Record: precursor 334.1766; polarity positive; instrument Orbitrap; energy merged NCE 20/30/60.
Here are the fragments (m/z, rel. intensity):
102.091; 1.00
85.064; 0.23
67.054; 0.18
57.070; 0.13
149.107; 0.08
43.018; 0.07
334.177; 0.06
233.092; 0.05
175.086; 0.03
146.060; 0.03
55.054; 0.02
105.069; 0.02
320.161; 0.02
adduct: [M+H]+
neutral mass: 333.1689
precursor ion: C17H24N3O4+
fragments: 149.107 C9H13N2+, 102.091 C5H12NO+, 85.064 C5H9O+, 67.054 C5H7+, 57.070 C4H9+
diagnostic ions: 57.070 = butyl cation
formula: C17H23N3O4
rdbe: 8
groups: methoxy, urea, carbamate, benzene ring
smiles: COC(=O)N1CCc2ccc(NC(=O)NC3CCOCC3)cc2C1
